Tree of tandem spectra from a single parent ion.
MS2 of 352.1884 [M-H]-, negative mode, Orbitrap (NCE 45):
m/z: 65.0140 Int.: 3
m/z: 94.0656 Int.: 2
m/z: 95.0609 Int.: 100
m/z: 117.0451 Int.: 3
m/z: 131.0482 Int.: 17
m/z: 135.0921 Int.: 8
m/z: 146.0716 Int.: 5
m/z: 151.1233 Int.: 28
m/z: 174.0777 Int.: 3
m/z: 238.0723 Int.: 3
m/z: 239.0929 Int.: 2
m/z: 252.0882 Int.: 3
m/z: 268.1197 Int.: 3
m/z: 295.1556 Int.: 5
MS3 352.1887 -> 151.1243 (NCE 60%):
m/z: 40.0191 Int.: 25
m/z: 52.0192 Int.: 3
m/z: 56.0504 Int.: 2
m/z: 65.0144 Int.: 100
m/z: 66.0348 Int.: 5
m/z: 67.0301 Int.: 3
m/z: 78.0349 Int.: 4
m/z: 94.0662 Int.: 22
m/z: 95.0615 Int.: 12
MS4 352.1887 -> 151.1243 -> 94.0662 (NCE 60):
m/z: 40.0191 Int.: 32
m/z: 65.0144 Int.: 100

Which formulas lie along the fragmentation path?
C18H22N7O- -(C9H7N5O)-> C9H15N2- -(C3H7N)-> C6H8N-
Formula	C18H23N7O
Smiles	C(=O)(Nc1cccc(-c2nnnn2C)c1)c1cnn(C(C)(C)C)c1CC
